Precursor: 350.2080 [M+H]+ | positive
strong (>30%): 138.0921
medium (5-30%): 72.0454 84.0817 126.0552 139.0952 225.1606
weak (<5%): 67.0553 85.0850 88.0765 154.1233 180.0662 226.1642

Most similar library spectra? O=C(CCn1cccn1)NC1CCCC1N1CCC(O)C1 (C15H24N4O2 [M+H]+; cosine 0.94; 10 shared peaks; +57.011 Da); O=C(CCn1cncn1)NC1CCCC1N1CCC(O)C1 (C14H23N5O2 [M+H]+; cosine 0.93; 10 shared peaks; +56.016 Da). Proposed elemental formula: C18H27N3O4. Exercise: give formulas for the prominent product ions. 225.1606 C12H21N2O2+; 138.0921 C8H12NO+; 84.0817 C5H10N+. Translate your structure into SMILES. C(=O)(CCn1c(C)cc(O)cc1=O)NC1CCCC1N1CCC(O)C1. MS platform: Bruker timsTOF Pro 2. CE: 40 eV. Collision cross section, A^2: 178.7.
